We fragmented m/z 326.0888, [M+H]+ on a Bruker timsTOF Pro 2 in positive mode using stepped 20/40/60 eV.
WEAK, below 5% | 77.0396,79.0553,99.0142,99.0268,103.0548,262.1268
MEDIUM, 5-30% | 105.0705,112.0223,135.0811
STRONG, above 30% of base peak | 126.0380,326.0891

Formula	C15H19NO3S2
Smiles	COc1ccc(C)cc1CS(=O)(=O)CCc1scnc1C
